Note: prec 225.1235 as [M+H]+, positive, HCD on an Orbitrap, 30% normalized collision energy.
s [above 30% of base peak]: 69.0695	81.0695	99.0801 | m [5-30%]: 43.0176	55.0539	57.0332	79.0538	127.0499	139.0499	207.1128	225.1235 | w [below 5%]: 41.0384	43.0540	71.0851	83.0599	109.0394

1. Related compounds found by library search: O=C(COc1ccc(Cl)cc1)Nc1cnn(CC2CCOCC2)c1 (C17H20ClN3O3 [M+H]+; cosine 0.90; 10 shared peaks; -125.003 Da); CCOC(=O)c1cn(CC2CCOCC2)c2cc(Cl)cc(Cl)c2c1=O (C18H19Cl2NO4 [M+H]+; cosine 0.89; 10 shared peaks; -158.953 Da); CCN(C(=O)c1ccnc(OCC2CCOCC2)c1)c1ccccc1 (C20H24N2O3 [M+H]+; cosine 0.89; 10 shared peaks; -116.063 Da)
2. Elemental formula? C11H16N2O3
3. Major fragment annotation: 99.0801 C6H11O+; 81.0695 C6H9+; 69.0695 C5H9+
4. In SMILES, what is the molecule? Cc1c(C(=O)O)cnn1CC1CCOCC1
